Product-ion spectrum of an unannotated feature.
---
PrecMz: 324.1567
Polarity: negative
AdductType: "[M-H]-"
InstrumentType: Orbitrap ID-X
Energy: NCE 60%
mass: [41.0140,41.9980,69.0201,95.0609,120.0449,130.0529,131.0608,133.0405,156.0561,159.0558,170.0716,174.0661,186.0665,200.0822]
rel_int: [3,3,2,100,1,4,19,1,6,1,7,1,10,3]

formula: C16H19N7O
smiles: n1nncn1-c1cc(C(=O)NCCn2nc(C)cc2C)ccc1C
name: EiM08-40251
